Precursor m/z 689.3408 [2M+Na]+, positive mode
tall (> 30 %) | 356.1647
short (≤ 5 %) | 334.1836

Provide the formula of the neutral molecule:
C16H25F2NO4
Which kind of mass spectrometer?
Bruker timsTOF Pro 2
Collision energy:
40 eV
Collision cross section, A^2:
239.2
